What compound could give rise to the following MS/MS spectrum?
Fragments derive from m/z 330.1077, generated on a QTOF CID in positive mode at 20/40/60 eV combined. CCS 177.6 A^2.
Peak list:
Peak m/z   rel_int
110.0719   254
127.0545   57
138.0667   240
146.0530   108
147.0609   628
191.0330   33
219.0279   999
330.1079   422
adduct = [M+H]+
precursor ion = C17H17FN3OS+
formula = C17H16FN3OS
rdbe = 11
groups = amide; benzene ring; thiophene; pyrazole; aryl fluoride
smiles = Cc1cc(C(=O)N(C)c2cnn(C)c2)sc1-c1ccc(F)cc1
name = 5-(4-fluorophenyl)-N,4-dimethyl-N-(1-methyl-1H-pyrazol-4-yl)thiophene-2-carboxamide
